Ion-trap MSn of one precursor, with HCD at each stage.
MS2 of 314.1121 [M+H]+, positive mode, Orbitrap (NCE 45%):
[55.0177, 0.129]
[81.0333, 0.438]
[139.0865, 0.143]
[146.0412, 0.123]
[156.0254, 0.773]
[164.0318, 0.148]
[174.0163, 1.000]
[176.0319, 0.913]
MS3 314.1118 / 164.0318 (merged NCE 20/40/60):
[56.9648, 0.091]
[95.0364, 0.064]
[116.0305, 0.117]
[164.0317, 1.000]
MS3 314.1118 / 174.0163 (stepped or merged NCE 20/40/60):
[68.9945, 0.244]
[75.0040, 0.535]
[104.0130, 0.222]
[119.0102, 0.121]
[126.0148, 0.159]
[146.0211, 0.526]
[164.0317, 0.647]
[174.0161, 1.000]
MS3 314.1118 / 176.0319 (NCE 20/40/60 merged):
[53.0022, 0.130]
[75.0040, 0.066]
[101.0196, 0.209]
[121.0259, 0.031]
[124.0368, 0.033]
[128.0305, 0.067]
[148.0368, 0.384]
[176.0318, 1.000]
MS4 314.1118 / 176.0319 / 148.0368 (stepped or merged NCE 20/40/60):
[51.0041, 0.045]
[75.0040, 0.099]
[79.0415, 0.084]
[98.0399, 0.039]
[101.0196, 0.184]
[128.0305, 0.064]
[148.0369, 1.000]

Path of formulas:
C14H15F3N3O2+, minus C7H12N2O gives C7H3F3NO+
C14H15F3N3O2+, minus C7H10N2O gives C7H5F3NO+, minus CO gives C6H5F3N+
FORMULA	C14H14F3N3O2
SMILES	O=C1CC2(CCN(C(=O)c3cncc(C(F)(F)F)c3)C2)CN1
